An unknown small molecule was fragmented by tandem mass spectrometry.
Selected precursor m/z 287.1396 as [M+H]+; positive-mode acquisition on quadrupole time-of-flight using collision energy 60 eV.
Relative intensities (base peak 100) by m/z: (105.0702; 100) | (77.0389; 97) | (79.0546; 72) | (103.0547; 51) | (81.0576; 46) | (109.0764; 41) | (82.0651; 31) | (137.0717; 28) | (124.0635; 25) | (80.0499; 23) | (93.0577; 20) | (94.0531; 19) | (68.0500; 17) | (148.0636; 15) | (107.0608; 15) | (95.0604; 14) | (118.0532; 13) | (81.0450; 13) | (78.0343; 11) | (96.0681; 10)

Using [M+H]+, the arithmetic 287.1396 - 1.0073 gives 286.1323 Da for M.
Candidates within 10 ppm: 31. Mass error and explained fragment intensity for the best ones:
C9H18N8OS -0.4 ppm, 100%
C13H19FN2O4 -2.0 ppm, 100%
C16H18N2O3 +2.0 ppm, 100%
C11H19ClN6O +5.0 ppm, 100%
C10H19N6O2P +5.6 ppm, 100%
Parsimony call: C16H18N2O3 (+2.0 ppm, RDBE 9) beats C9H18N8OS, which covers the fragments equally but needs more heteroatom kinds.
Interpreting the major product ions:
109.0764 C6H9N2+, loss of C10H10O3
105.0702 C8H9+, loss of C8H10N2O3
103.0547 C8H7+, loss of C8H12N2O3
82.0651 C5H8N+, loss of C11H11NO3
81.0576 C5H7N+, loss of C11H12NO3
79.0546 C6H7+, loss of C10H12N2O3
77.0389 C6H5+, loss of C10H14N2O3; phenyl
All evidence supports C16H18N2O3 with the connectivity Cc1cccc(C)c1OCC(=O)Nc1cccn(C)c1=O.
